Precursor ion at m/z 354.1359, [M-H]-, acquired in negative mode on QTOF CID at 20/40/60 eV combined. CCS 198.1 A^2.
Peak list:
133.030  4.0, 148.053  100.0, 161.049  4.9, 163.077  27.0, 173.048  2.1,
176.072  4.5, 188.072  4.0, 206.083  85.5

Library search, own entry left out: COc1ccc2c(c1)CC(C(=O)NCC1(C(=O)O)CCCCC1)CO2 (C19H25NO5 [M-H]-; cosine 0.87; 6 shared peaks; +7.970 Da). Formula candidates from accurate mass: C20H21NO5 (+3.4 ppm), C15H27F2NO2S2 (-5.5 ppm), C13H21F4N5S (-6.2 ppm), C12H24Cl2FN7 (-6.3 ppm), C13H26FN3O3S2 (+9.1 ppm); 60 CHNOPSFCl formulas within 10 ppm. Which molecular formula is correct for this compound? C20H21NO5. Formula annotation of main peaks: 206.083 C11H12NO3-, 188.072 C11H10NO2-, 176.072 C10H10NO2-, 163.077 C10H11O2-, 161.049 C9H7NO2-, 148.053 C9H8O2-, 133.030 C8H5O2-. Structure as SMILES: COc1ccc2c(c1)CC(C(=O)NCC(C(=O)O)c1ccccc1)CO2. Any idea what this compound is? 3-[(6-methoxy-3,4-dihydro-2H-1-benzopyran-3-yl)formamido]-2-phenylpropanoic acid.
